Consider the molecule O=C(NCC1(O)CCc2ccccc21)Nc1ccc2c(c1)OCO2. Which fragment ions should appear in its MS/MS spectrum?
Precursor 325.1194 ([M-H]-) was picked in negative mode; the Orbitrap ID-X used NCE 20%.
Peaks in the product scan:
TALL (over 30%): 188.0707 [C11H10NO2-]
MEDIUM (5 to 30%): 41.9980 [CNO-]; 136.0396 [C7H6NO2-]
SHORT (up to 5%): 325.1190 [C18H17N2O4-]
